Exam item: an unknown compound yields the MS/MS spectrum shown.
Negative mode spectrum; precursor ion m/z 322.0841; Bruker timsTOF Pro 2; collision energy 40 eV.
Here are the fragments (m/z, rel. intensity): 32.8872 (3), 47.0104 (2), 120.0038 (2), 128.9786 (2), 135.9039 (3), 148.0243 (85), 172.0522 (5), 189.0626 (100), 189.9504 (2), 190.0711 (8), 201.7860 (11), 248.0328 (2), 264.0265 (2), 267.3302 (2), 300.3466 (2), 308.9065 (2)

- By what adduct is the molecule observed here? [M-H]-
- what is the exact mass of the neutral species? 323.0915
- Annotate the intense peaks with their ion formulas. 189.0626 C8H8F3N2-
- Formula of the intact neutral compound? C12H16F3N3O2S
- What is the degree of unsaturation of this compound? 5
- What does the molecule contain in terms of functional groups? sulfonamide, imidazole, trifluoromethyl
- Assigned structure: O=S(=O)(NCC1CCc2nc(C(F)(F)F)cn2C1)C1CC1
